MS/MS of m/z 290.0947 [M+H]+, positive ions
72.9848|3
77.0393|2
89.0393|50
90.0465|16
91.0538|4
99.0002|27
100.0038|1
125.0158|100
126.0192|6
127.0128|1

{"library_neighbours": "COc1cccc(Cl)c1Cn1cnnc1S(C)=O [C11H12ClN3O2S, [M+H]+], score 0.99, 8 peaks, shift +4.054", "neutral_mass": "289.0870", "candidate_formulas": "C16H16ClNO2 (+1.6 ppm), C12H14F3N3S (+4.7 ppm), C9H10F3N7O (-8.5 ppm); 41 CHNOPSFCl formulas within 10 ppm", "formula": "C16H16ClNO2", "precursor_ion": "C16H17ClNO2+", "rdbe": "9", "smiles": "COCc1cccc(C(=O)NCc2cccc(Cl)c2)c1", "instrument": "Bruker timsTOF Pro 2", "collision_energy": "60 eV", "ccs": "173.5"}
